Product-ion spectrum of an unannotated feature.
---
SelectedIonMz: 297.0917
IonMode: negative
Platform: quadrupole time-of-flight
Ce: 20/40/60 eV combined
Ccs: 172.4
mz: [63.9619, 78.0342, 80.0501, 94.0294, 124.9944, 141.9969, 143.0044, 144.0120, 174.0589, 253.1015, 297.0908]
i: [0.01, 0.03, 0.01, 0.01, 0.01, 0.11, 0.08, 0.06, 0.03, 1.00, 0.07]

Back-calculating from [M-H]-, 297.0917 + 1.0073 yields a neutral mass of 298.0990 Da.
10 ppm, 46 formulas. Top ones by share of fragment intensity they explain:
C13H18N2O4S +0.8 ppm, 98%
C10H19FN2O5S -3.0 ppm, 98%
C8H19ClN6O2S +3.7 ppm, 98%
Tied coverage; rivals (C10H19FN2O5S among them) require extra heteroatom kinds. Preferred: C13H18N2O4S, +0.8 ppm, RDBE 6.
Explained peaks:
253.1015 C12H17N2O2S-, loss of carbon dioxide (CO2)
174.0589 C7H12NO2S-, loss of C6H5NO2
144.0120 C5H6NO2S-, loss of C8H11NO2
143.0044 C5H5NO2S-, loss of C8H12NO2
141.9969 C5H4NO2S-, loss of C8H13NO2
Assign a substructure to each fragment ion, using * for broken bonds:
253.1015 *c1cc(S(=O)(=O)N2CC3CCCC3C2)cn1C
174.0589 *S(=O)(=O)N1CC2CCCC2C1
144.0120 *c1cc(S(*)(=O)=O)cn1C
143.0044 *c1cc(S(*)(=O)=O)cn1C
These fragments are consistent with 1-methyl-4-{octahydrocyclopenta[c]pyrrole-2-sulfonyl}-1H-pyrrole-2-carboxylic acid, C13H18N2O4S (Cn1cc(S(=O)(=O)N2CC3CCCC3C2)cc1C(=O)O).
